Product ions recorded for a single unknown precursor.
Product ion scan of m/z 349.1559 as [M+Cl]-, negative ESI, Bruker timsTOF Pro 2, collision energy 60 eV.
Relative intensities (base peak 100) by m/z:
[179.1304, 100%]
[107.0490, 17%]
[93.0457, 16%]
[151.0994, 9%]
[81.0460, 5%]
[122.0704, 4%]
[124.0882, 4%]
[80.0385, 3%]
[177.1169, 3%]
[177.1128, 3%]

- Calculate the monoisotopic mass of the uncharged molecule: 314.1855
- Molecular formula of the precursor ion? C16H22ClN6O-
- Neutral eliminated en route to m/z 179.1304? C7H7ClN2O
- Provide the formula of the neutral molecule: C16H22N6O
- Give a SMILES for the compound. CCN1CCN(C(=O)Nc2cncc(C)c2)CC1c1ncc[nH]1
